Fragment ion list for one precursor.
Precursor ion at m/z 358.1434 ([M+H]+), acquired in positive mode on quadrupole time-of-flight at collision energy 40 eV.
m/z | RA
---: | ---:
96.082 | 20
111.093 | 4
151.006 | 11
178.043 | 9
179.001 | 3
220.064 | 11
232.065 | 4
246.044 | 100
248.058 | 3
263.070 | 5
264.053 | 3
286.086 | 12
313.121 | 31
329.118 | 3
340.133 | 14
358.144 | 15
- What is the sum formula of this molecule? C18H20ClN5O
- Structure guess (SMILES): n1c(C(=O)N2CCC3CNCC32)nn(-c2ccccc2Cl)c1C1CC1
